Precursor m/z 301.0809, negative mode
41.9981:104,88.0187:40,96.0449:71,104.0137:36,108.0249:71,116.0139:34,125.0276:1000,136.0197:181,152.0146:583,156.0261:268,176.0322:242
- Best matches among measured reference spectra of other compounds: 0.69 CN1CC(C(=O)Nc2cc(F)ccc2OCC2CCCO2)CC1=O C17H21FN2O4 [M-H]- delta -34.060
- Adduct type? [M-H]-
- Exact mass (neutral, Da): 302.0878
- Which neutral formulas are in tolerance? C14H17F2O3P (-0.5 ppm), C13H13F3N2O3 (+1.2 ppm), C11H10N8O3 (+2.0 ppm), C12H24Cl2O2S (+2.5 ppm), C11H18F3O4P (-4.3 ppm); 30 CHNOPSFCl formulas within 5 ppm
- What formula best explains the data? C13H13F3N2O3
- In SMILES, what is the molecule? O=C1CCCC(C(=O)Nc2ccc(OC(F)F)c(F)c2)N1
- MS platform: Orbitrap ID-X
- Which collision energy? NCE 60
